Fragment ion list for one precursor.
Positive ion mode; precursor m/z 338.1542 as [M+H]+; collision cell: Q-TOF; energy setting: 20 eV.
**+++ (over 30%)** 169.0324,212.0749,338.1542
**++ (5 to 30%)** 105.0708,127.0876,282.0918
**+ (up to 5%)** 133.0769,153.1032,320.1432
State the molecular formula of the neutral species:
C16H23N3O3S
Output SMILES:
Cc1ccc(S(=O)(=O)NC(C)c2nc(C(C)(C)C)no2)cc1C
